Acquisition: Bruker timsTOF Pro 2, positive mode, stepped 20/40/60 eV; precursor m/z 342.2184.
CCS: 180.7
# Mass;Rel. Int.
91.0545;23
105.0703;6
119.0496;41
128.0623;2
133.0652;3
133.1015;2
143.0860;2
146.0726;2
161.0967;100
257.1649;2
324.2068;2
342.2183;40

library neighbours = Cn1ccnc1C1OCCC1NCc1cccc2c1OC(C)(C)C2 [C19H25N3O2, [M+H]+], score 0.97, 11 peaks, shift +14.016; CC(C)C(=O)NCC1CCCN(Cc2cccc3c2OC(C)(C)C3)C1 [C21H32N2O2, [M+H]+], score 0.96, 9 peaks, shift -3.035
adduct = [M+H]+
neutral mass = 341.2103
candidate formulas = C20H27N3O2 (+2.3 ppm), C15H28ClN7 (+4.8 ppm), C16H33ClFNO3 (-6.4 ppm), C25H27N (-9.5 ppm); 29 CHNOPSFCl formulas within 10 ppm
formula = C20H27N3O2
precursor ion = C20H28N3O2+
diagnostic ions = 91.0545 = benzyl/tropylium
rdbe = 9
smiles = CCn1ccnc1C1OCCC1NCc1cccc2c1OC(C)(C)C2
